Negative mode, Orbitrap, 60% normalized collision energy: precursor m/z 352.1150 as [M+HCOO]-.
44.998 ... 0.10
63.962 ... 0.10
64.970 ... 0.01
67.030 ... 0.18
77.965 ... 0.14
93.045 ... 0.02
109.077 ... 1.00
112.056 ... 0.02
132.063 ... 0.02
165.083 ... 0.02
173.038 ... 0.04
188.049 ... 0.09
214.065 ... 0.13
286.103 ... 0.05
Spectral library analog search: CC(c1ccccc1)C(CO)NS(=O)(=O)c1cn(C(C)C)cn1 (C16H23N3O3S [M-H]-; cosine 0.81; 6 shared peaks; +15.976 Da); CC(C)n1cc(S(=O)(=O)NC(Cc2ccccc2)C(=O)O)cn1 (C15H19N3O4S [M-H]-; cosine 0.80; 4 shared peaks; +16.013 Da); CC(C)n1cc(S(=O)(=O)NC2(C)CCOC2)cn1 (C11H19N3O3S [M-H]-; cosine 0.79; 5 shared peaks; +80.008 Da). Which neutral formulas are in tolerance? C12H19F2N3O2S (+0.6 ppm), C13H23FNO2PS (-1.0 ppm), C7H14F5N7O (-3.9 ppm); 18 CHNOPSFCl formulas within 5 ppm. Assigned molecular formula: C12H19F2N3O2S. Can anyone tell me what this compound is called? N-(4,4-difluorocyclohexyl)-1-(propan-2-yl)-1H-pyrazole-4-sulfonamide. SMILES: CC(C)n1cc(S(=O)(=O)NC2CCC(F)(F)CC2)cn1.
